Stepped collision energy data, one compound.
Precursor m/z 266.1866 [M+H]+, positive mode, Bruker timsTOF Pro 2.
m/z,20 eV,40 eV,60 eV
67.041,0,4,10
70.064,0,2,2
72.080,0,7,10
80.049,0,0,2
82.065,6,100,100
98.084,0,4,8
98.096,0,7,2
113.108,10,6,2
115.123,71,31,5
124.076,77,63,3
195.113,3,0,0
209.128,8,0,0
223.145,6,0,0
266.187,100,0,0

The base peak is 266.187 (C14H24N3O2+) when the collision energy is low and 82.065 (C5H8N+) when it is high.
Molecular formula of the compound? C14H23N3O2
SMILES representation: Cc1noc(C)c1C(C)C(=O)N1CCN(C)CC1C
Proposed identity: 2-(3,5-dimethyl-1,2-oxazol-4-yl)-1-(2,4-dimethylpiperazin-1-yl)propan-1-one
